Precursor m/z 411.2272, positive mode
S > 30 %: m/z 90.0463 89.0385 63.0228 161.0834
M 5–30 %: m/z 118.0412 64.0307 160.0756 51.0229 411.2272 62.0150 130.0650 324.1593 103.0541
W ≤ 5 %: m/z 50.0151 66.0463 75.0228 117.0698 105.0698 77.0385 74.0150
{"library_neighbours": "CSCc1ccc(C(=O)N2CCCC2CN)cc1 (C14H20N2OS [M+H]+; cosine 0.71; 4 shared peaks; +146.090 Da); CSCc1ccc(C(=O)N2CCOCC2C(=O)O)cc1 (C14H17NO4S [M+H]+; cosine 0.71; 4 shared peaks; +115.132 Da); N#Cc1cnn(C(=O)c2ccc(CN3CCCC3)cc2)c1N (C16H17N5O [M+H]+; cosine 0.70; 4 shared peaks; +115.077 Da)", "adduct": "[M+H]+", "neutral_mass": "410.2206", "formula": "C24H30N2O4", "precursor_ion": "C24H31N2O4+", "fragments": "161.0834 C10H11NO+, 118.0412 C8H6O+, 90.0463 C7H6+, 89.0385 C7H5+, 63.0228 C5H3+", "groups": "amide; tertiary amine; benzene ring; morpholine", "smiles": "CC1(C)Cc2cccc(OCc3ccc(C(=O)NCCN4CCOCC4)cc3)c2O1", "instrument": "Orbitrap ID-X, MSn scans merged into one pseudo-MS2", "collision_energy": "merged NCE 20/30/40/45/60"}
